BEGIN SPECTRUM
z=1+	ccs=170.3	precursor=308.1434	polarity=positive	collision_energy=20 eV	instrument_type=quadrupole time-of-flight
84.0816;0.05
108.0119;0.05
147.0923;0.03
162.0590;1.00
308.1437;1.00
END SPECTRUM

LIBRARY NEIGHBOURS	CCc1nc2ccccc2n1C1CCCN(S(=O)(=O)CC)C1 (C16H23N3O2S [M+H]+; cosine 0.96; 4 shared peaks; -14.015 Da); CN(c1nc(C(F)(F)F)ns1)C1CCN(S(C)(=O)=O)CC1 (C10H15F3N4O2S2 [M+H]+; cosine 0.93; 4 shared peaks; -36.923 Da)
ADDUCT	[M+H]+
FORMULA	C15H21N3O2S
RDBE	7
SMILES	CCc1nc2ccccc2n1C1CCCN(S(C)(=O)=O)C1
